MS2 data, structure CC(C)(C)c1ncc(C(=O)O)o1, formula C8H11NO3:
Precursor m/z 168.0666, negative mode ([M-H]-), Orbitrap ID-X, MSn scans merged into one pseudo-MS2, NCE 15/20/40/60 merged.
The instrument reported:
# tall (over 30%)
124.0765 [C7H10NO-]
# medium (5 to 30%)
41.0030, 97.0657, 168.0663 [C8H10NO3-]
# short (up to 5%)
96.0817 [C6H10N-]
